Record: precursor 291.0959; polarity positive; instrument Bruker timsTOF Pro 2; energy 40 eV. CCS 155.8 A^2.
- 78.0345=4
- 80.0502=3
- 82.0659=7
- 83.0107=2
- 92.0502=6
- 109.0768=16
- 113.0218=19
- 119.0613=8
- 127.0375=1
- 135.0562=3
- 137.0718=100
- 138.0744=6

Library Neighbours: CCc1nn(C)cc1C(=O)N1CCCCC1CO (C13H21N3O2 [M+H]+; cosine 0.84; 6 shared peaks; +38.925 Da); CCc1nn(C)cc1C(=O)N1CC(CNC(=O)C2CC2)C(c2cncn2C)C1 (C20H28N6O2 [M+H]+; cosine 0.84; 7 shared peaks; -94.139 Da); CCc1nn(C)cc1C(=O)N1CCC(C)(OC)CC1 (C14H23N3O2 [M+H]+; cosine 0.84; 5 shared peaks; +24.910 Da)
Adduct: [M+H]+
Candidate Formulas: C14H17ClF2O2 (+0.4 ppm), C9H15ClN6O3 (-2.7 ppm), C12H13F3N2O3 (+2.7 ppm), C9H14N4O7 (+8.2 ppm); 43 CHNOPSFCl formulas within 10 ppm
Formula: C12H13F3N2O3
Smiles: O=C(CCOCC(F)(F)F)N1CCOc2ncccc21
Name: 1-{1H,2H,3H-pyrido[2,3-b][1,4]oxazin-1-yl}-3-(2,2,2-trifluoroethoxy)propan-1-one
